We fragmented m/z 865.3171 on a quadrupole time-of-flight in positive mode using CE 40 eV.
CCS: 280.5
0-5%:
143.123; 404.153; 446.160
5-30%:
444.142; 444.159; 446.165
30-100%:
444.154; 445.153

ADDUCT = [2M+Na]+
FORMULA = C23H23N3O5
RDBE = 14
SMILES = O=C(O)C1CCCN1C(=O)CNC(=O)C1c2ccccc2C(=O)N1Cc1ccccc1
